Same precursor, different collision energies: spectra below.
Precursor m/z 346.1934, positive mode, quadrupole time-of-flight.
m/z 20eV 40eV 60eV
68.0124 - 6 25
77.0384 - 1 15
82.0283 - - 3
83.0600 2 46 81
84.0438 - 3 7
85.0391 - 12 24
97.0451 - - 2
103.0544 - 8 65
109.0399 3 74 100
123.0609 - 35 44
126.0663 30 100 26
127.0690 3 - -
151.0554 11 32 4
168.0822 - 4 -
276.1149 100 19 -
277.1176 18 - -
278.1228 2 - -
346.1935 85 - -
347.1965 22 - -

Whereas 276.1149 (C14H15FN3O2+) is the most intense fragment under gentle conditions, 109.0399 (C5H5N2O+) prevails under harsh ones.
{"adduct": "[M+H]+", "formula": "C19H24FN3O2", "smiles": "CCC(CC)n1ncc(C(=O)NC2c3cccc(F)c3OC2C)c1C"}
